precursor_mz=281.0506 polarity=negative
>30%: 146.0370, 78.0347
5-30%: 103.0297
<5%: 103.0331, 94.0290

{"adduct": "[M-H]-", "formula": "C14H10N4OS", "fragments": "103.0297 C6H3N2-; 78.0347 C5H4N-", "smiles": "O=C(Nc1nc(-c2ccccc2)ns1)c1ccncc1", "instrument": "Bruker timsTOF Pro 2", "collision_energy": "60 eV", "ccs": "163.4"}
